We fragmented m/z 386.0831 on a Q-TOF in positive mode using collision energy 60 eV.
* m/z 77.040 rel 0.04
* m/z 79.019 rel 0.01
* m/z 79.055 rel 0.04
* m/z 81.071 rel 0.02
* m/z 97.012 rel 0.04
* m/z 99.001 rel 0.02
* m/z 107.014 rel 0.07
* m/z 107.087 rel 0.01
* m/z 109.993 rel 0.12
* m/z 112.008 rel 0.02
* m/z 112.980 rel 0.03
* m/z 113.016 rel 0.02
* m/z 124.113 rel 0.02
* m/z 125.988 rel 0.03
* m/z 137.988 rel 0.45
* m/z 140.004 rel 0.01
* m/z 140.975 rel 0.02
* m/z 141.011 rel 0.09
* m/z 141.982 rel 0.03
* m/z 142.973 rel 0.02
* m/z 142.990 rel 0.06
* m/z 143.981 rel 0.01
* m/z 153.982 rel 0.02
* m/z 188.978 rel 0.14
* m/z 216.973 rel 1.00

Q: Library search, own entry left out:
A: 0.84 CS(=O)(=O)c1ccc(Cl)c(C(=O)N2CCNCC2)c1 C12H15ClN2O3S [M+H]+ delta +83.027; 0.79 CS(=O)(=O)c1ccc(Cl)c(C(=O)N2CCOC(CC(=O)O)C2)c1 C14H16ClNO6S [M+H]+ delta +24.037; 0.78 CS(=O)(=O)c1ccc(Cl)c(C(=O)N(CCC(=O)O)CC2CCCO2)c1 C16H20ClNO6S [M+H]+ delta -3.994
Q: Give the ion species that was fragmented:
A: [M+H]+
Q: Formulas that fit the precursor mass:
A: C14H21ClFNO6S (-1.0 ppm), C17H20ClNO5S (+2.0 ppm), C10H14F3N7O4S (-5.7 ppm); 163 CHNOPSFCl formulas within 10 ppm
Q: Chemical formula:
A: C17H20ClNO5S
Q: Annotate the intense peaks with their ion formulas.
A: 216.973 C8H6ClO3S+; 188.978 C7H6ClO2S+; 141.011 C7H6ClO+; 107.014 C6H3O2+; 79.055 C6H7+; 77.040 C6H5+
Q: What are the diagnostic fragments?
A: 77.040 = phenyl
Q: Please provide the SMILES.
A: CS(=O)(=O)c1ccc(Cl)c(C(=O)N2C(C(=O)O)CC3CCCCC32)c1
